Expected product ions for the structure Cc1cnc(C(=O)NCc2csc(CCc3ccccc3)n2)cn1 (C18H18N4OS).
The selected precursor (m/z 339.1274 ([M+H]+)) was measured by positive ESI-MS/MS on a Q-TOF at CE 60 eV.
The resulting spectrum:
    168.082 76
    161.043 23
    132.081 40
    128.063 41
    115.055 25
    105.070 35
    91.054 77
    70.995 100
